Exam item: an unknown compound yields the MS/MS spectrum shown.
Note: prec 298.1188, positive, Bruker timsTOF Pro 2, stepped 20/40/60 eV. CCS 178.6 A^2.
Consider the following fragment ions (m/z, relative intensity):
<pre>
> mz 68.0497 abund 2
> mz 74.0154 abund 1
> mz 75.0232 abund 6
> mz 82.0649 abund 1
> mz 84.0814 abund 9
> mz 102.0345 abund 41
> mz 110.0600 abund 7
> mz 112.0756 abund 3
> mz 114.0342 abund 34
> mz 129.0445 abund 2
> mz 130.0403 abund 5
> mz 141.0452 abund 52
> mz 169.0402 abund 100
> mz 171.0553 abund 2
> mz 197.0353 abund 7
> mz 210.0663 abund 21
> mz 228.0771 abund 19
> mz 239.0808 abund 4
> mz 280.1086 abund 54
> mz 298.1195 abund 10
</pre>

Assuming [M+H]+, what neutral mass results? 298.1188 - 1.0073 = 297.1115 Da.
My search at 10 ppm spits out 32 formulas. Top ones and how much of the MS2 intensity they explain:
C16H15N3O3 +0.6 ppm, 97%
C10H16N7O2P +4.1 ppm, 71%
C9H12FN9O2 +5.8 ppm, 84%
C12H11N9O +9.7 ppm, 76%
Selected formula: C16H15N3O3 (error +0.6 ppm, RDBE 11).
What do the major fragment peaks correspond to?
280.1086 C16H14N3O2+, loss of water (H2O)
228.0771 C12H10N3O2+, loss of C4H6O
210.0663 C12H8N3O+, loss of C4H8O2
169.0402 C10H5N2O+, loss of C6H11NO2
141.0452 C9H5N2+, loss of C7H11NO3
114.0342 C8H4N+, loss of C8H12N2O3
102.0345 C7H4N+, loss of C9H12N2O3
Structural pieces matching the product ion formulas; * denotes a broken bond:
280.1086 *C1CC(N(C)C(=O)c2cc(-c3cccc(C#N)c3)no2)C1
228.0771 *N(C)C(=O)c1cc(-c2cccc(C#N)c2)no1
169.0402 *c1cc(-c2cccc(C#N)c2)no1
102.0345 *c1cccc(C#N)c1
Structure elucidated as CN(C(=O)c1cc(-c2cccc(C#N)c2)no1)C1CC(O)C1; its formula is C16H15N3O3.
Note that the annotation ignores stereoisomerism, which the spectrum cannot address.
